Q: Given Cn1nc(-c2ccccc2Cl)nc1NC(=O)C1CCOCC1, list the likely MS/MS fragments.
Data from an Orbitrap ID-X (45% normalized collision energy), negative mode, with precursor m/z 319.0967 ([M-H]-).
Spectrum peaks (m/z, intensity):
41.0141; 0.07 / 153.0663; 0.08 / 156.0436; 0.03 C8H4N4- /
192.0202; 0.11 / 193.0280; 0.10 C8H6ClN4- / 207.0437; 1.00 C9H8ClN4- /
219.0073; 0.06 C9H4ClN4O- / 319.0963; 0.28 C15H16ClN4O2-
